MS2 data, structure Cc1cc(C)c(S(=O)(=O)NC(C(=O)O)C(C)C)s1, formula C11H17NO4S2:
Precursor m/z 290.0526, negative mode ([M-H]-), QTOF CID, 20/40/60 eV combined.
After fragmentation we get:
- strong: 111.0273; 174.9893; 190.0002; 290.0531
- medium: 70.9967; 77.9663
Collision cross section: 162.3
